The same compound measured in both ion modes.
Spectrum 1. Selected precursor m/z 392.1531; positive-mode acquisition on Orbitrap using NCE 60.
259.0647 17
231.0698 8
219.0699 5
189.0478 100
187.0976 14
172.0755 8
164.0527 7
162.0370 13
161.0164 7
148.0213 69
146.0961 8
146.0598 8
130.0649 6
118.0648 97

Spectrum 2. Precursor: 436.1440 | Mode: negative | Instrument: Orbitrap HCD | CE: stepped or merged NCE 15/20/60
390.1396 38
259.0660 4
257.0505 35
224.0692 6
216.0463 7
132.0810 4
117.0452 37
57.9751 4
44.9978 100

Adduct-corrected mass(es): 391.1458 from 392.1531 as [M+H]+; 391.1458 from 436.1440 as [M+HCOO]-.
Best-fit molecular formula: C21H21N5OS
What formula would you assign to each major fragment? from the [M+H]+ precursor, 259.0647 C12H11N4OS+, 187.0976 C10H11N4+, 162.0370 C9H8NS+, 148.0213 C8H6NS+, 118.0648 C8H8N+
Please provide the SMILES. O=C(CSc1nnc2n1CCN2c1ccccc1)N1CCCc2ccccc21
